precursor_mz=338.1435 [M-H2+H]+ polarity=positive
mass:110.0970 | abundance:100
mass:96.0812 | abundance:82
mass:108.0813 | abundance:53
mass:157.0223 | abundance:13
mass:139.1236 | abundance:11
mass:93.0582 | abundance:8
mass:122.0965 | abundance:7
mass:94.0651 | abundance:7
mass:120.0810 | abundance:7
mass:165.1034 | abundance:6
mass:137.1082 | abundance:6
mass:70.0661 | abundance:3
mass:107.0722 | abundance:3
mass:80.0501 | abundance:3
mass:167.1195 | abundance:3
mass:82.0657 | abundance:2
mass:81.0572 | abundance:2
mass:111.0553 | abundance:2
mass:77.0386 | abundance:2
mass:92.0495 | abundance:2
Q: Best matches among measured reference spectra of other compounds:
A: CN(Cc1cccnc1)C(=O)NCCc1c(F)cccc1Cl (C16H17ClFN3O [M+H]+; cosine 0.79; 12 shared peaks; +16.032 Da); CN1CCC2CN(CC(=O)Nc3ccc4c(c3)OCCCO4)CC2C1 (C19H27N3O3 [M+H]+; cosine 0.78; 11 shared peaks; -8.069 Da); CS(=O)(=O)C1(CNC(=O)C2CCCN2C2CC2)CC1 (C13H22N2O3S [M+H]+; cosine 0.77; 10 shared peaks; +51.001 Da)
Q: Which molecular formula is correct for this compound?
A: C17H23ClFN3O
Q: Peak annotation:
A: 157.0223 C8H7ClF+; 139.1236 C8H15N2+; 110.0970 C7H12N+; 108.0813 C7H10N+; 96.0812 C6H10N+
Q: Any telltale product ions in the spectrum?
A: 70.0661 = pyrrolinium (proline/pyrrolidine immonium)
Q: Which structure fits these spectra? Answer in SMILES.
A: CN1CCC2(CCN(C(=O)NCCc3ccc(F)cc3Cl)C2)C1
Q: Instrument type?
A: Bruker timsTOF Pro 2
Q: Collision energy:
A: 40 eV
Q: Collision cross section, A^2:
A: 169.9
